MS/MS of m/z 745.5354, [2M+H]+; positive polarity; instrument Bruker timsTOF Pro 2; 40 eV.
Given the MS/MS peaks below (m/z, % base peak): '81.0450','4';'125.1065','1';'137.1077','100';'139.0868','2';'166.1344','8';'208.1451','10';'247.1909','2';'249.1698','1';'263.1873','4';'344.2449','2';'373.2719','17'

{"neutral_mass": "372.2638", "precursor_ion": "C40H65N12O2+", "fragments": "373.2719 C20H33N6O+, 208.1451 C11H18N3O+, 137.1077 C8H13N2+", "formula": "C20H32N6O", "rdbe": "8", "groups": "lactam; secondary amine; pyrazole", "smiles": "Cc1nn(C)c(C)c1C1C(CNCc2cnn(CC(C)C)c2)CC(=O)N1C"}
